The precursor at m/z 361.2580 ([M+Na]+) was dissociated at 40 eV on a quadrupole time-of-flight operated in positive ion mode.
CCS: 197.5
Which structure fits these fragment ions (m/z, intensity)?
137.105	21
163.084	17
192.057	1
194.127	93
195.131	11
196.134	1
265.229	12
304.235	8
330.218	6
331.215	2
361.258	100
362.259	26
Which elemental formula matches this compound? C18H34N4O2
Identify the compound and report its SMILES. CCC1CCCCC1CNC(=O)N1CCCCC1CNC(=O)NC
